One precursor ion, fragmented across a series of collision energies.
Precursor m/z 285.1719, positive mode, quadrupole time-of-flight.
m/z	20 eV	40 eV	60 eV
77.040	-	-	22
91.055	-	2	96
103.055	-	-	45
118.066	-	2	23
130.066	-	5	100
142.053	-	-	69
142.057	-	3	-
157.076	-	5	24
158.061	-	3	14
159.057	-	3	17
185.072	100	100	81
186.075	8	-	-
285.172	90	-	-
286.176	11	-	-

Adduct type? [M+H]+. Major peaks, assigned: 185.072 C11H9N2O+, 159.057 C9H7N2O+, 157.076 C10H9N2+, 142.053 C9H6N2+, 91.055 C7H7+, 77.040 C6H5+. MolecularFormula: C16H20N4O. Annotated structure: c1c(C(=O)N(C)C2CCNC2)cnn1-c1ccccc1C.
